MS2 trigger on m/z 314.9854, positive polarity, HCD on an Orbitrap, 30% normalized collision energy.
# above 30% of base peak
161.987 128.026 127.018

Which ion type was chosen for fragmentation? [M+H]+. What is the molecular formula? C13H9Cl3N2O. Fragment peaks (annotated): 161.987 C6H6Cl2N+, 128.026 C6H7ClN+. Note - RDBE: 9. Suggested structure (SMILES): O=C(Nc1ccc(Cl)cc1)Nc1ccc(Cl)c(Cl)c1. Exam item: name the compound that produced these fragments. Triclocarban.
